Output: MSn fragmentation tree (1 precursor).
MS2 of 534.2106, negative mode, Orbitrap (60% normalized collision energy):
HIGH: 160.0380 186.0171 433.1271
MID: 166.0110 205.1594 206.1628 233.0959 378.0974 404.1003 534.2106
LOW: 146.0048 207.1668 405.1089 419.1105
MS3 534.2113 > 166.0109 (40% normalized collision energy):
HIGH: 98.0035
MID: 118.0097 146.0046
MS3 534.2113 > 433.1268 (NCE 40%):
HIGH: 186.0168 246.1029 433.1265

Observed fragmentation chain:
C29H27F3N5O2- -(C21H25FN4O)-> C8H2F2NO-
Anyone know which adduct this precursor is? [M-H]-. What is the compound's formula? C29H28F3N5O2. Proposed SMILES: Cc1ccc(C(=O)Nc2cccc(C(F)(F)F)c2)cc1-c1ccc2nc(NCCN3CCOCC3)ncc2c1. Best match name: AMG-47a.
